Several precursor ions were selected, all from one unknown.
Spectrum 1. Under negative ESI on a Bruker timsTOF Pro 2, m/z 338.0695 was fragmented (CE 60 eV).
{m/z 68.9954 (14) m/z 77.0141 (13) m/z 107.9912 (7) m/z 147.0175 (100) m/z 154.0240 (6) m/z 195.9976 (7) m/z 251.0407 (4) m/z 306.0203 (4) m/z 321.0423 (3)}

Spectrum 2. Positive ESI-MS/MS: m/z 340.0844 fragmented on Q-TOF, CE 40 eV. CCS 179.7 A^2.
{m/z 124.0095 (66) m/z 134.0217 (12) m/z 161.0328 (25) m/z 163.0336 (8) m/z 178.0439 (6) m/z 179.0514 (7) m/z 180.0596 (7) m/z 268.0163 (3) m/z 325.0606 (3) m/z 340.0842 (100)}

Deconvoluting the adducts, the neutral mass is 339.0768 from 338.0695 as [M-H]-; 339.0771 from 340.0844 as [M+H]+.
{"formula": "C14H12F3N5S", "fragments": "from the [M+H]+ precursor, 180.0596 C8H10N3S+, 179.0514 C8H9N3S+, 178.0439 C8H8N3S+, 163.0336 C8H7N2S+, 161.0328 C6H4F3N2+", "name": "2-ethyl-N-{[2-(trifluoromethyl)pyrimidin-5-yl]methyl}thieno[2,3-d]pyrimidin-4-amine", "smiles": "CCc1nc(NCc2cnc(C(F)(F)F)nc2)c2ccsc2n1"}
